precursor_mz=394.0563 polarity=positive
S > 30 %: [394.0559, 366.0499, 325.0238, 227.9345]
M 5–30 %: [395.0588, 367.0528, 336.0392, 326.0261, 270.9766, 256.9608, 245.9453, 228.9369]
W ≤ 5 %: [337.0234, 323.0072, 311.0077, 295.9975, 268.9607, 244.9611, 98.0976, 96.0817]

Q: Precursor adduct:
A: [M+H]+
Q: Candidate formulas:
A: C16H16ClN5OS2 (+1.4 ppm), C13H8F5N5O4 (-1.6 ppm), C14H13ClN7O3P (-4.0 ppm), C12H14F2N5O4PS (+4.6 ppm), C13H18Cl2N5O3P (-8.7 ppm); 188 CHNOPSFCl formulas within 10 ppm
Q: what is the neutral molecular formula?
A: C16H16ClN5OS2
Q: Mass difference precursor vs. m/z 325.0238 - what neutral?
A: C2H3N3
Q: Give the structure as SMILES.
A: O=C(c1csc(-c2ccc(Cl)s2)n1)N1CCCC(Cn2ccnn2)C1
Q: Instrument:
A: Bruker timsTOF Pro 2
Q: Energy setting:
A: 20 eV
Q: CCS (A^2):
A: 187.3
